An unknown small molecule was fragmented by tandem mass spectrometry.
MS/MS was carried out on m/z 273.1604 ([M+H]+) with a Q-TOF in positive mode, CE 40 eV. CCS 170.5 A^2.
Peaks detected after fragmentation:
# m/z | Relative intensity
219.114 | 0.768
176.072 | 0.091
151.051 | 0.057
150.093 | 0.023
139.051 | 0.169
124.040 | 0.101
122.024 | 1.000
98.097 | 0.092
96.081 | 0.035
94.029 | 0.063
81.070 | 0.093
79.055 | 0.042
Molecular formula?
C16H20N2O2
2D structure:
O=C(c1ccc(OCC2CC2)nc1)N1CC2CCC1C2
Name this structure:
2-[6-(cyclopropylmethoxy)pyridine-3-carbonyl]-2-azabicyclo[2.2.1]heptane
